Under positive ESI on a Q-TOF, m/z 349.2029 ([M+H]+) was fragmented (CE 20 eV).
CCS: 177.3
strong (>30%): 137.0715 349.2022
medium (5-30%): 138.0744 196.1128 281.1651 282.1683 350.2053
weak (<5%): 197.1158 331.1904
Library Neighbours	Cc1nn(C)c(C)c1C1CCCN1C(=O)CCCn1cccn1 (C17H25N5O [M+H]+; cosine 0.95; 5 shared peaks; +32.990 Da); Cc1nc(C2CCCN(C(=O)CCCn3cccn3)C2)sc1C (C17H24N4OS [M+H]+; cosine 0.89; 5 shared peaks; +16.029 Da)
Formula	C21H24N4O
Precursor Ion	C21H25N4O+
Neutral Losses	H2O (water) to 331.1904
Name	N-[2-(4-methylphenyl)-1-(pyridin-2-yl)ethyl]-4-(1H-pyrazol-1-yl)butanamide
Smiles	Cc1ccc(CC(NC(=O)CCCn2cccn2)c2ccccn2)cc1
